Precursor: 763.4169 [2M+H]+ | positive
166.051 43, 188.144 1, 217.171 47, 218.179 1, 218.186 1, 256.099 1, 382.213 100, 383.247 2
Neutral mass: 381.2052. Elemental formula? C22H27N3O3. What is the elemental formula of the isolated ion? C44H55N6O6+. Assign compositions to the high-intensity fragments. 382.213 C22H28N3O3+, 217.171 C14H21N2+, 166.051 C8H8NO3+. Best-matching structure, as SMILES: Cc1cc(O)cc(=O)n1CC(=O)N1CCC2(CCN(Cc3ccccc3)C2)C1. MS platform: Bruker timsTOF Pro 2. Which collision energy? 20/40/60 eV combined. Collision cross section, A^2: 267.3.
